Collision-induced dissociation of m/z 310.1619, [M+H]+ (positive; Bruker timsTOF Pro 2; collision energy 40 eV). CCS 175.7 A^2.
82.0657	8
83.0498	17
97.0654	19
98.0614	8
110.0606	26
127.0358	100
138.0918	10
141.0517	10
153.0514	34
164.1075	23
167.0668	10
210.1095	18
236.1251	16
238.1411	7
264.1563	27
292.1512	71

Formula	C17H21F2NO2
Groups	amide; alcohol; benzene ring; piperidine; aryl fluoride
Smiles	C1CC1(CO)C(=O)N1CCC(Cc2cc(F)ccc2F)CC1
